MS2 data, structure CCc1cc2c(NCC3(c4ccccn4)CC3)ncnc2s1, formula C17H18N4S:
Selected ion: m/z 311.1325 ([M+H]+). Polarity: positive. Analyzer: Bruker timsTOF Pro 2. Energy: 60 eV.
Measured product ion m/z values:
117.0577 100
90.0467 8
132.0809 6
165.0359 6
130.0654 5
163.0326 5
89.0390 4
148.0094 3
180.0593 3
CCS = 173.8
